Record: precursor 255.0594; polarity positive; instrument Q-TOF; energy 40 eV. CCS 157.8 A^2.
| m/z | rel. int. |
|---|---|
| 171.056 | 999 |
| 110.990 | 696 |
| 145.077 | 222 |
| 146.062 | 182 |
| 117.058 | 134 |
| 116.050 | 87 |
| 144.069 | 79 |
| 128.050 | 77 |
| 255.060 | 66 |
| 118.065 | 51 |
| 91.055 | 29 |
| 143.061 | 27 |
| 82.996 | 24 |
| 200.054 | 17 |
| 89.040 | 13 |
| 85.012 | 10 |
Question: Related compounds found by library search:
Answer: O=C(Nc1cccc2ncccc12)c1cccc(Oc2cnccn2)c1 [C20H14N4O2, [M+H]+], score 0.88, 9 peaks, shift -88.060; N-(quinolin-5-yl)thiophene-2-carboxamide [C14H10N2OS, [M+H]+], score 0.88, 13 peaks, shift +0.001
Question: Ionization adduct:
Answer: [M+H]+
Question: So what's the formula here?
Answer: C14H10N2OS
Question: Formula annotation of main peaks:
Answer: 171.056 C10H7N2O+, 145.077 C9H9N2+, 144.069 C9H8N2+, 128.050 C9H6N+, 110.990 C5H3OS+
Question: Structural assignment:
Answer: O=C(Nc1cnc2ccccc2c1)c1cccs1
